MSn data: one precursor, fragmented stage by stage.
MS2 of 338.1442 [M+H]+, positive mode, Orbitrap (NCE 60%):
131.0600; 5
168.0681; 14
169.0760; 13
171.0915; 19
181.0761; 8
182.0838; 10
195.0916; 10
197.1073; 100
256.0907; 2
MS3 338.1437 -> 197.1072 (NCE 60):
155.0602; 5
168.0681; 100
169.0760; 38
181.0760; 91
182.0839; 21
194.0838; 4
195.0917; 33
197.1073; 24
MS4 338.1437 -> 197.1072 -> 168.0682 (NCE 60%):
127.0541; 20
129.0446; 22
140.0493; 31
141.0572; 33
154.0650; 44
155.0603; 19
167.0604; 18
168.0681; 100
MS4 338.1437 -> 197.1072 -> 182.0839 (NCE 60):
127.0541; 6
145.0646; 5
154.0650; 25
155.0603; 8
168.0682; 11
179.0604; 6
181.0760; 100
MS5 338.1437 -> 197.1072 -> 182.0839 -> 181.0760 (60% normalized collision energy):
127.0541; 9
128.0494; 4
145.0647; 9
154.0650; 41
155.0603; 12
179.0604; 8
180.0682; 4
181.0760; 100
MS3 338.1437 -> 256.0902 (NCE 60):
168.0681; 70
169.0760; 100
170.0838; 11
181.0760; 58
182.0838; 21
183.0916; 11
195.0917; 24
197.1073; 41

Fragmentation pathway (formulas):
C18H20N5S+ -(C5H7N3S)-> C13H13N2+ -(C2H5)-> C11H8N2+
C18H20N5S+ -(C5H7N3S)-> C13H13N2+ -(CH3)-> C12H10N2+ -(H)-> C12H9N2+
formula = C18H19N5S
smiles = c1cnc2nc(C3CCN(c4nnc(C5CC5)s4)CC3)ccc2c1
name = 2-[1-(5-cyclopropyl-1,3,4-thiadiazol-2-yl)piperidin-4-yl]-1,8-naphthyridine
